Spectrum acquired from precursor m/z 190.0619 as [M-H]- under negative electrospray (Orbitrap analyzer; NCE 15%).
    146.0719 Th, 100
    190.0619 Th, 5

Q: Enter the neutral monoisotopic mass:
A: 191.0695
Q: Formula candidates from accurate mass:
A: C9H9N3O2 (-1.6 ppm)
Q: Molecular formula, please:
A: C9H9N3O2
Q: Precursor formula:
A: C9H8N3O2-
Q: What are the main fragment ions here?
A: 146.0719 C8H8N3-
Q: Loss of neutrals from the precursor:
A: CO2 (carbon dioxide) to 146.0719
Q: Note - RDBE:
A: 7
Q: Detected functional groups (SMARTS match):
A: carboxylic acid; pyrazole; pyrimidine
Q: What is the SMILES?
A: Cc1nc2ccnn2c(C)c1C(=O)O
Q: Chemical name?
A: 5,7-dimethylpyrazolo[1,5-a]pyrimidine-6-carboxylic acid
